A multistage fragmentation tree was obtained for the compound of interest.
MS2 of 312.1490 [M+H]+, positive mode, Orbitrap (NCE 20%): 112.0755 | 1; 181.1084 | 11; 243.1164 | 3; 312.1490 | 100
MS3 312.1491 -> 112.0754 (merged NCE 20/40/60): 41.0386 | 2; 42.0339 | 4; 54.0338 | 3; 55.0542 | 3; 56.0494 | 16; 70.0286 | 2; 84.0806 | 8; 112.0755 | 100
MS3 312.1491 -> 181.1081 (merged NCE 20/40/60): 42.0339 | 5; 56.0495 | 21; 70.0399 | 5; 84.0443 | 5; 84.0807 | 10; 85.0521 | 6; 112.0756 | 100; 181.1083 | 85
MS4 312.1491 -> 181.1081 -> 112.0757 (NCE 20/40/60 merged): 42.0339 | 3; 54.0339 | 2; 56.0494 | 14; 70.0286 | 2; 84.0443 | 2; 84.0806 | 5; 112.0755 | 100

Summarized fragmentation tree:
C13H22N5O2S+ -(C7H12N4OS)-> C6H10NO+
C13H22N5O2S+ -(C5H9NOS)-> C8H13N4O+ -(C2H3N3)-> C6H10NO+
Q: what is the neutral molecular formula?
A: C13H21N5O2S
Q: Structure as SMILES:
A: N1(CCn2nccn2)CCOC(C(=O)N2CCSCC2)C1
